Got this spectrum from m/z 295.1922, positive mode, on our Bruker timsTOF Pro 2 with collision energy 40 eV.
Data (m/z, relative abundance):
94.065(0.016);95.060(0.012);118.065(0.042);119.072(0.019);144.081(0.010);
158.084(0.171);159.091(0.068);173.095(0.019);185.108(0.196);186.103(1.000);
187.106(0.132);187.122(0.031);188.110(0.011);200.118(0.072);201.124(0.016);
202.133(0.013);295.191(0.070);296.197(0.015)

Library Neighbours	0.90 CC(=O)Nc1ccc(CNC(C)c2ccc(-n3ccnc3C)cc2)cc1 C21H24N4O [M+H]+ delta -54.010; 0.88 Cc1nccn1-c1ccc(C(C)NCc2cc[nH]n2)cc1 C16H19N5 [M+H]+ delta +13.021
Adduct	[M+H]+
Neutral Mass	294.1844
Formula	C18H22N4
Fragments	200.118 C12H14N3+; 187.122 C12H15N2+; 186.103 C11H12N3+; 185.108 C12H13N2+; 158.084 C10H10N2+; 118.065 C8H8N+
Name	{1-[4-(2-methyl-1H-imidazol-1-yl)phenyl]ethyl}[(1-methyl-1H-pyrrol-2-yl)methyl]amine
Smiles	Cc1nccn1-c1ccc(C(C)NCc2cccn2C)cc1
